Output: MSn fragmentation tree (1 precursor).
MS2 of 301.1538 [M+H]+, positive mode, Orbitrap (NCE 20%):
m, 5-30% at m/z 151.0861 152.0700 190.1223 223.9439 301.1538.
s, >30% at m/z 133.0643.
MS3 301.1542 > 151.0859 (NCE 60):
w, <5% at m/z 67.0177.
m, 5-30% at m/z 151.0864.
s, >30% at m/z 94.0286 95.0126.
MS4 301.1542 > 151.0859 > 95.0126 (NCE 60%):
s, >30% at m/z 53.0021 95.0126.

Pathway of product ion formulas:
C17H21N2O3+ -(C9H10O2)-> C8H11N2O+
Formula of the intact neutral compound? C17H20N2O3. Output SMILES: Cc1ccc(C(=O)NCCCNC(=O)c2ccco2)cc1C.
